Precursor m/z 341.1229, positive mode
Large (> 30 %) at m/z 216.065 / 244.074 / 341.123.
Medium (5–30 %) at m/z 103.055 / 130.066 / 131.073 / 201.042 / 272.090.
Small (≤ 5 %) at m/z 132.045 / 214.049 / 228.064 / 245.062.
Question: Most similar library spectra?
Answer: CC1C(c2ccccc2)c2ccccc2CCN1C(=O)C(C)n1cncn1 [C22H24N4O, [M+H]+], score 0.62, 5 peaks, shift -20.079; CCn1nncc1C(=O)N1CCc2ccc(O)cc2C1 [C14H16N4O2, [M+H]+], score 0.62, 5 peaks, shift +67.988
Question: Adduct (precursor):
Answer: [M+H]+
Question: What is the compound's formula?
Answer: C15H15F3N4O2
Question: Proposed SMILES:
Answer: CC(C(=O)N1CCCc2cc(OC(F)(F)F)ccc21)n1cncn1
Question: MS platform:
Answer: Bruker timsTOF Pro 2
Question: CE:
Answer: 20/40/60 eV combined
Question: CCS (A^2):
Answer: 178.9
